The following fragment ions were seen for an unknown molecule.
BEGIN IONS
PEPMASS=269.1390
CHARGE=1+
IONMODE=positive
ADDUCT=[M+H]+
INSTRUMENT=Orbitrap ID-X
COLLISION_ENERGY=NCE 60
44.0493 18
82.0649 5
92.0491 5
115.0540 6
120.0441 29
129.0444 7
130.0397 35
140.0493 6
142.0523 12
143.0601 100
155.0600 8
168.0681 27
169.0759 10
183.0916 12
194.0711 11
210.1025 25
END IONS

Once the [M+H]+ adduct is accounted for, M = 269.1390 - 1.0073 = 268.1317 Da.
Accurate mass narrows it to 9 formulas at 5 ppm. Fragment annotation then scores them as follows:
C7H20N6O3S -0.1 ppm, 15%
C10H16F4N4 +2.3 ppm, 19%
C15H16N4O -2.6 ppm, 100%
C8H13FN10 +3.2 ppm, 91%
C7H18ClFN8 -3.6 ppm, 9%
best_formula=C15H16N4O ppm_error=-2.6 rdbe=10
Assigned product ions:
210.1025 C13H12N3+, loss of C2H5NO
194.0711 C12H8N3+, loss of C3H9NO
183.0916 C12H11N2+, loss of C3H6N2O
155.0600 C10H7N2+, loss of C5H10N2O
140.0493 C10H6N+, loss of C5H11N3O
130.0397 C7H4N3+, loss of C8H13NO
44.0493 C2H6N+, loss of C13H11N3O
Fragment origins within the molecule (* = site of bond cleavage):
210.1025 *C(C)c1cnn(-c2ccc(C#N)cc2)c1C
183.0916 *c1ccc(-n2ncc(C(*)C)c2C)cc1
155.0600 *c1ccc(-n2ncc(*)c2C)cc1
Formula C15H16N4O - structure C(C)(=O)NC(C)c1cnn(-c2ccc(C#N)cc2)c1C.
